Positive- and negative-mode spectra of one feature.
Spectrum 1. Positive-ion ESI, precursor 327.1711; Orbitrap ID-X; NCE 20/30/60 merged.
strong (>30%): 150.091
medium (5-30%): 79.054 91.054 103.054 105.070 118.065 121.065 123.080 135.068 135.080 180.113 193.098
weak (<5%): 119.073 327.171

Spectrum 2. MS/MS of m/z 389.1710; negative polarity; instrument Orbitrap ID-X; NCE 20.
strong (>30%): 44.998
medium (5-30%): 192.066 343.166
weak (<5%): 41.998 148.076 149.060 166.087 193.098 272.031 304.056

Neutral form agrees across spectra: 344.1744 from 327.1711 as [M+H-H2O]+; 344.1728 from 389.1710 as [M+HCOO]-.
Formula: C19H24N2O4
Fragments: from the [M+HCOO]- precursor, 343.166 C19H23N2O4-; 192.066 C10H10NO3-
Smiles: COc1cccc(C(O)CNC(=O)NC(C)c2cccc(OC)c2)c1
